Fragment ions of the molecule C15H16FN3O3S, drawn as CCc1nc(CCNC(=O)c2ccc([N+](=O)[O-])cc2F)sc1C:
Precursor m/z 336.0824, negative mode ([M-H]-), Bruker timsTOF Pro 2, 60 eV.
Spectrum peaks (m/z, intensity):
90.0108; 10 / 120.0097; 100 / 140.0152; 21
CCS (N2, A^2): 182.3
